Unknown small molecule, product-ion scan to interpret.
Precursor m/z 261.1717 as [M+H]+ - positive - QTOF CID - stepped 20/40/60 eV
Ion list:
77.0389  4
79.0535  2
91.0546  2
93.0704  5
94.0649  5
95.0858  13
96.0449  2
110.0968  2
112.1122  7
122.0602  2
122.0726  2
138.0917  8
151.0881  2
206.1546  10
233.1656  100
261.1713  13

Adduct [M+H]+ -> M = 261.1717 - 1.0073 = 260.1644 Da
8 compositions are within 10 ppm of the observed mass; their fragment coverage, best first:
C14H20N4O +2.7 ppm, 100%
C11H21FN4O2 -1.7 ppm, 95%
C12H25N2O2P -3.6 ppm, 95%
C7H17FN10 +8.7 ppm, 92%
Highest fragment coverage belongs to C14H20N4O, which deviates by +2.7 ppm and has RDBE 7.
Identify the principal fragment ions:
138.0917 C8H12NO+, loss of C6H9N3
112.1122 C7H14N+, loss of C7H7N3O
95.0858 C7H11+, loss of C7H10N4O
94.0649 C6H8N+, loss of C8H13N3O
93.0704 C7H9+, loss of C7H12N4O
77.0389 C6H5+, loss of C8H16N4O
Q: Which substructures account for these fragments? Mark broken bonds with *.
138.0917 *C(=O)N1CC(C2CCC2)C1
112.1122 *N1CC(C2CCC2)C1
95.0858 *CC(C*)C1CCC1
93.0704 *CC(C*)C1CCC1
Hence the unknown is O=C(C1CCc2[nH]nnc2C1)N1CC(C2CCC2)C1, corresponding to C14H20N4O.
